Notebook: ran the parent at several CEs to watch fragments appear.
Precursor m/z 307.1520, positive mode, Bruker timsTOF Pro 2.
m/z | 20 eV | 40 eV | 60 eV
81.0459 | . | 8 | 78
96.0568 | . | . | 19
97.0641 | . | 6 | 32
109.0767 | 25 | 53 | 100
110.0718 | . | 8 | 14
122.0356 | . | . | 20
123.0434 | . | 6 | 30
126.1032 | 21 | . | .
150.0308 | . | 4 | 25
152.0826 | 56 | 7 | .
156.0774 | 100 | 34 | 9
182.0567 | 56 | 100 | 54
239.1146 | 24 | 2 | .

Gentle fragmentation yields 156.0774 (C6H10N3O2+) as the main ion, while stronger fragmentation makes 109.0767 (C6H9N2+) the main ion.
1. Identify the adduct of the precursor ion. [M+H]+
2. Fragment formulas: 239.1146 C10H15N4O3+, 182.0567 C7H8N3O3+, 156.0774 C6H10N3O2+, 152.0826 C7H10N3O+, 150.0308 C6H4N3O2+, 126.1032 C6H12N3+, 122.0356 C5H4N3O+, 110.0718 C5H8N3+
3. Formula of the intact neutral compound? C13H18N6O3
4. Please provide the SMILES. COC(=O)c1cc(NC(=O)NCCCn2cccn2)nn1C
5. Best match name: methyl 1-methyl-3-({[3-(1H-pyrazol-1-yl)propyl]carbamoyl}amino)-1H-pyrazole-5-carboxylate
